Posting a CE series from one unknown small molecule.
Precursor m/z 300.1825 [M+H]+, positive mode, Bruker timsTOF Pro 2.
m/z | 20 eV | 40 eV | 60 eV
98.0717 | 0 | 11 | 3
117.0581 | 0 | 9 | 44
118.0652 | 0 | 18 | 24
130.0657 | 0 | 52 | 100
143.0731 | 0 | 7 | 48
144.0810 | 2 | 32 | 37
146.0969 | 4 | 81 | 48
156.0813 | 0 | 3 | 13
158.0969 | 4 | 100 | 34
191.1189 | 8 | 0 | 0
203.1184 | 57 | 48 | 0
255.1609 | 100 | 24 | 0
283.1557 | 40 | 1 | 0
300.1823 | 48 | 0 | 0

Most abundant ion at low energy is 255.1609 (C15H19N4+); at high energy it is 130.0657 (C9H8N+).
1. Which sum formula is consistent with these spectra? C16H21N5O
2. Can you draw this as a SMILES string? CCc1nc(CN2c3ccccc3C(C(N)=O)CC2C)n[nH]1
